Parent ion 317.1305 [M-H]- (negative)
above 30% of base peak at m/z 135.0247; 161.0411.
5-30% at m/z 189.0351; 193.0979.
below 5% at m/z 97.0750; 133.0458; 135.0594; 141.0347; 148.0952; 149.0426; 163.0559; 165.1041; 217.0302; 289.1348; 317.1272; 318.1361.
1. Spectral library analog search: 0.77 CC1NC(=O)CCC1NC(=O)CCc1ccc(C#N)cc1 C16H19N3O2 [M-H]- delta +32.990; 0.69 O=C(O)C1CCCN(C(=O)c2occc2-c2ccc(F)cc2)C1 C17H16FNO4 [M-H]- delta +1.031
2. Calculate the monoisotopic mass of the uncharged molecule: 318.1380
3. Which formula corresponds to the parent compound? C17H19FN2O3
4. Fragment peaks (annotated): 217.0302 C12H6FO3-, 193.0979 C10H13N2O2-, 161.0411 C10H6FO-
5. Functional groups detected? amide, primary amine, benzene ring, piperidine, furan, aryl fluoride
6. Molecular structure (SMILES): NC1CCCN(C(=O)c2ccc(COc3ccc(F)cc3)o2)C1
7. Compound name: 1-{5-[(4-fluorophenoxy)methyl]furan-2-carbonyl}piperidin-3-amine
8. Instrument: Bruker timsTOF Pro 2
9. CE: 40 eV
10. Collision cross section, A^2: 182.6
